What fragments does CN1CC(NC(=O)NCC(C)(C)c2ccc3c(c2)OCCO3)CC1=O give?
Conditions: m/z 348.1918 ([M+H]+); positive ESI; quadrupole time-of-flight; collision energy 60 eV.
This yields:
strong (>30%): 98.061 149.060
medium (5-30%): 77.040 91.055 115.088 121.066 123.045 136.053 137.060 163.076
weak (<5%): 72.083 93.072 103.056 105.034 131.050 176.084 191.109
